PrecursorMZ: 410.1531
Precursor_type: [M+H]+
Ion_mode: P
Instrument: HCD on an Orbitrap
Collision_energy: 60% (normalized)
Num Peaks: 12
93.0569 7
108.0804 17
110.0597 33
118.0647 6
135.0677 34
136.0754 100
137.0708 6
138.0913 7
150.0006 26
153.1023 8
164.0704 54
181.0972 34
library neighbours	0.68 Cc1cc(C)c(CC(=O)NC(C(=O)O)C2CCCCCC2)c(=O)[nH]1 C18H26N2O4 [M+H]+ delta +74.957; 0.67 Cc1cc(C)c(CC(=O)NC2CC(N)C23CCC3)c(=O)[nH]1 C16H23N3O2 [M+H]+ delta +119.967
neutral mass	409.1460
candidate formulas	C13H27Cl2F2N5O3 (-0.2 ppm), C22H23N3O3S (-0.5 ppm), C17H30Cl2N3O2P (+1.4 ppm), C13H29ClFN3O6S (+2.1 ppm), C27H20FNO2 (-4.8 ppm); 74 CHNOPSFCl formulas within 5 ppm
formula	C22H23N3O3S
smiles	c1(Sc2ccccc2N2C(=O)CC(N3CCC(C(N)=O)CC3)C2=O)ccccc1
